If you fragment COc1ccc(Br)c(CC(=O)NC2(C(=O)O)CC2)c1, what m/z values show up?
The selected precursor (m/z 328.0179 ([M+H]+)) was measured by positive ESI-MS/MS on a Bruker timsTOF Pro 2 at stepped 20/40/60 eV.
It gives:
Intense, above 30% of base peak: 198.9757 [C8H8BrO+]
Moderate, 5-30%: 282.0129 [C12H13BrNO2+] 102.0554 [C4H8NO2+] 168.9649 [C7H6Br+] 91.0543 [C7H7+] 310.0079 [C13H13BrNO3+] 120.0575 [C8H8O+] 89.0397 [C7H5+] 90.0473 [C7H6+] 92.0623 [C7H8+]
Faint, below 5%: 105.0339 [C7H5O+]
Collision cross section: 161.0
